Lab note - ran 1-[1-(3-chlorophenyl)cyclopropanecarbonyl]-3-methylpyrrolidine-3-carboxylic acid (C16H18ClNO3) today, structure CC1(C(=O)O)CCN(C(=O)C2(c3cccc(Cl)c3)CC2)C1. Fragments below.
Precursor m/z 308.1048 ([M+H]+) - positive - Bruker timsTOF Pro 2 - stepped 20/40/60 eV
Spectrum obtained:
308.1049|50 [C16H19ClNO3+];
280.1106|19 [C15H19ClNO2+];
262.1002|7 [C15H17ClNO+];
179.0268|36 [C10H8ClO+];
151.0318|100 [C9H8Cl+];
149.0165|3 [C9H6Cl+];
128.0710|4 [C6H10NO2+];
125.0159|5 [C7H6Cl+];
116.0627|78 [C9H8+];
115.0550|72 [C9H7+];
112.0763|4 [C6H10NO+];
84.0812|7 [C5H10N+]
Collision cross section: 169.8
